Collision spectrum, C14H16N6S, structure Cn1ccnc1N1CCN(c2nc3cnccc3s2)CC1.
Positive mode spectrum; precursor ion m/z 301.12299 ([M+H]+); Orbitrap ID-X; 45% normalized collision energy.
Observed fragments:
strong (>30%): 124.08686 178.04338
medium (5-30%): 122.07124 150.10257 151.03250 204.05910 301.12317
weak (<5%): 83.06027 137.01678 232.06523
